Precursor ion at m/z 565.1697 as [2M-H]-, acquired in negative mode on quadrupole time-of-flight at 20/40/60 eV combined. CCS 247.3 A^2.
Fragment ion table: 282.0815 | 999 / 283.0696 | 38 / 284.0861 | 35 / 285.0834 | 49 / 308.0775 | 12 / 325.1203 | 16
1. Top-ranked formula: C13H17NO4S
2. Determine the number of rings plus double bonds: 6
